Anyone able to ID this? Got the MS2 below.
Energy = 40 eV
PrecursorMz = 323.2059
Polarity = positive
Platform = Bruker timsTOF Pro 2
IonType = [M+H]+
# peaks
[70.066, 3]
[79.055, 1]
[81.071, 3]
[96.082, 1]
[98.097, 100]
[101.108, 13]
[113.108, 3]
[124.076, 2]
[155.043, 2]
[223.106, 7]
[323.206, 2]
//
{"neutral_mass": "322.1980", "fragments": "223.106 C9H14F3N2O+; 113.108 C6H13N2+; 101.108 C5H13N2+; 98.097 C6H12N+; 81.071 C6H9+", "formula": "C14H25F3N4O", "rdbe": "3", "groups": "tertiary amine; urea; piperidine; piperazine; trifluoromethyl", "smiles": "CC1CN(C(=O)NCC(F)(F)F)CCC1N1CCN(C)CC1", "name": "3-methyl-4-(4-methylpiperazin-1-yl)-N-(2,2,2-trifluoroethyl)piperidine-1-carboxamide"}
